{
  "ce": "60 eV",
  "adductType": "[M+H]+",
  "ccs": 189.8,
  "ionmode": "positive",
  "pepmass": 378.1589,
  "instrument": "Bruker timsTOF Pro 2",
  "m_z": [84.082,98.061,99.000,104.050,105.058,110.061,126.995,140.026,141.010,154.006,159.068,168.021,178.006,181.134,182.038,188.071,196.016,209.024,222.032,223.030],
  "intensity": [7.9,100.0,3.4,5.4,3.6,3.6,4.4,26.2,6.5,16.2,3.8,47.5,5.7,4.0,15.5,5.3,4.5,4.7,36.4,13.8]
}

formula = C19H24ClN3O3
name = 6-chloro-4-[1-(pyrrolidine-1-carbonyl)piperidine-3-carbonyl]-3,4-dihydro-2H-1,4-benzoxazine
smiles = O=C(N1CCCC1)N1CCCC(C(=O)N2CCOc3ccc(Cl)cc32)C1
